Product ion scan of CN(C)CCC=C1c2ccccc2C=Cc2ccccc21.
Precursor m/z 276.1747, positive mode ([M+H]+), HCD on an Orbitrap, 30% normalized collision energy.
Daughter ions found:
strong (>30%): 58.0649 84.0805 191.0853 205.1009 216.0931 231.1164 276.1744
medium (5-30%): 115.0539 117.0696 153.0696 203.0853 215.0853 229.1008
weak (<5%): 91.0539 233.1321
